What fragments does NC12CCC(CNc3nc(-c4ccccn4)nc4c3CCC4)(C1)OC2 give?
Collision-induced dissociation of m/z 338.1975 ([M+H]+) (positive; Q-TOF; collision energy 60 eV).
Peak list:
- tall [over 30%]: 196.088 / 211.099 / 213.114
- medium [5 to 30%]: 78.034 / 79.054 / 81.070 / 91.055 / 105.045 / 107.061 / 109.077 / 225.114 / 289.144
CCS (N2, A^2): 187.0
